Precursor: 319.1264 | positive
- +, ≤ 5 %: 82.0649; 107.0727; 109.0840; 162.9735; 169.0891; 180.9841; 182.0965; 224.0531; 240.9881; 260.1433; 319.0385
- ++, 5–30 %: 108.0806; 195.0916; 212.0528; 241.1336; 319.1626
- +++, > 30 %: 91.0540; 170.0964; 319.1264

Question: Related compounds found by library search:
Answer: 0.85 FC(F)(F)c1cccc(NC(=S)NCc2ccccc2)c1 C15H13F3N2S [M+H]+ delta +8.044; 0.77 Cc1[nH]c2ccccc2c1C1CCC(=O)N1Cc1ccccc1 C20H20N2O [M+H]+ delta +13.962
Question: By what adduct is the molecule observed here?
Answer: [M+H]+
Question: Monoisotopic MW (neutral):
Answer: 318.1191
Question: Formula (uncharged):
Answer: C20H18N2S
Question: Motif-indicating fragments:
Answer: 91.0540 = benzyl/tropylium
Question: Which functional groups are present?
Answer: aniline nitrogen, benzene ring
Question: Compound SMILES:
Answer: S=C(NCc1ccccc1)Nc1ccc(-c2ccccc2)cc1
Question: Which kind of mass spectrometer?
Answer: Orbitrap ID-X
Question: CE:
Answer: 20% (normalized)
